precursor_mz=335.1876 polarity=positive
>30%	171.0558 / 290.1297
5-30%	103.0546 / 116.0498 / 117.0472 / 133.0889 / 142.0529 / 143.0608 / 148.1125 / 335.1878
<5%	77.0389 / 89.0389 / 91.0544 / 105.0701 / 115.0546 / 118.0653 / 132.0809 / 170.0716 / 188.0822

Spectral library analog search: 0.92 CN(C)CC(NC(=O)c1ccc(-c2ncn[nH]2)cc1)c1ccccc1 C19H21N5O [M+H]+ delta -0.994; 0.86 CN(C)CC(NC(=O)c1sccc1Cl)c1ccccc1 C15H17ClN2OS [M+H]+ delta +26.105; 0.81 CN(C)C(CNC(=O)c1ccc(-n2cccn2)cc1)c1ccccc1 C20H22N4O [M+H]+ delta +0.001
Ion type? [M+H]+
Monoisotopic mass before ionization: 334.1794
Formula: C20H22N4O
Peak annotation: 290.1297 C18H16N3O+, 171.0558 C10H7N2O+, 148.1125 C10H14N+
Which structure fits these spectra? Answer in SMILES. CN(C)CC(NC(=O)c1ccc(-n2cccn2)cc1)c1ccccc1
Which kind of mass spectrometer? Bruker timsTOF Pro 2
Collision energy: 20/40/60 eV combined
Collision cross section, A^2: 189.8
